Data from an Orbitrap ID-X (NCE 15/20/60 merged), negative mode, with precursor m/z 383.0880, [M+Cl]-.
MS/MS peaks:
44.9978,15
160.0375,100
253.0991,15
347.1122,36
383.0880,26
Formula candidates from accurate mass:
C22H20O2S (+0.6 ppm), C12H18F2N6O2S (+1.7 ppm), C19H21FO3S (-2.7 ppm), C17H15F3N4O (-3.4 ppm), C15H23ClFN2O2P (+4.7 ppm); 47 CHNOPSFCl formulas within 5 ppm
Neutral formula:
C17H15F3N4O
What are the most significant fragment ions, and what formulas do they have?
347.1122 C17H14F3N4O-, 160.0375 C7H5F3N-
Detected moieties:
urea; benzene ring; imidazole; trifluoromethyl
SMILES:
Cc1nc2cc(NC(=O)Nc3cccc(C(F)(F)F)c3)ccc2n1C
Name:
N-(1,2-dimethyl-1H-benzimidazol-5-yl)-N'-[3-(trifluoromethyl)phenyl]urea
